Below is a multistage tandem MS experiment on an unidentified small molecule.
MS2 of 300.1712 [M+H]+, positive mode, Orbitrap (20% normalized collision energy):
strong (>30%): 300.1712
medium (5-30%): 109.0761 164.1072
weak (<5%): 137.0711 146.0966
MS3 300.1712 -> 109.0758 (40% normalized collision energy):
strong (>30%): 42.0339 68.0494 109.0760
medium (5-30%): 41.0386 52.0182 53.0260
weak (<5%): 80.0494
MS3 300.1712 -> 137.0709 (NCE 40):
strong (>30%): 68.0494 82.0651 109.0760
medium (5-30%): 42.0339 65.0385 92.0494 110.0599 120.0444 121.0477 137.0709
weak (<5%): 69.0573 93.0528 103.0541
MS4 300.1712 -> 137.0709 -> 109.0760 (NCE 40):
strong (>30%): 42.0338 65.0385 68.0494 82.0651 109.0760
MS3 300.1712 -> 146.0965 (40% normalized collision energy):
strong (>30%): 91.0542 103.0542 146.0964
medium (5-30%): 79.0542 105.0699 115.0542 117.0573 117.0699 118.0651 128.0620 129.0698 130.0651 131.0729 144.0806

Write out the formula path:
C17H22N3O2+ -(C11H13NO2)-> C6H9N2+
C17H22N3O2+ -(C10H13NO)-> C7H9N2O+ -(CO)-> C6H9N2+
C17H22N3O2+ -(C7H10N2O2)-> C10H12N+
1. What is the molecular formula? C17H21N3O2
2. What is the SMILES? Cc1n[nH]c(C)c1CC(=O)N1CCOC(c2ccccc2)C1
